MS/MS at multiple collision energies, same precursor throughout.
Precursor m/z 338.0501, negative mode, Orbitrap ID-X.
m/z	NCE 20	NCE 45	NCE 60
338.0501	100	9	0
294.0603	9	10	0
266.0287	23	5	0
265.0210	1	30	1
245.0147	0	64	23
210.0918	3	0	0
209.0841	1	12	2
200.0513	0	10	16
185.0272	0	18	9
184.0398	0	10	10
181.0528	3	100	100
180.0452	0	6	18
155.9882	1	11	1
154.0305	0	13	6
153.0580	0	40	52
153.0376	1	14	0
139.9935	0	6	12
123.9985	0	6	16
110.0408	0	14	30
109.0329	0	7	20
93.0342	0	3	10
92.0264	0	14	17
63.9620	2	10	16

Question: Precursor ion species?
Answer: [M-H]-
Question: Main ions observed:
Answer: 266.0287 C12H9FNO3S-, 265.0210 C12H8FNO3S-, 245.0147 C12H7NO3S-, 185.0272 C8H9O3S-, 155.9882 C6H4O3S-, 154.0305 C7H5FNO2-, 139.9935 C6H4O2S-, 123.9985 C6H4OS-
Question: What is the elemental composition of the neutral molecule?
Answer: C15H14FNO5S
Question: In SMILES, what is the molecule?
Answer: CCOc1cccc(S(=O)(=O)Nc2ccc(C(=O)O)cc2F)c1
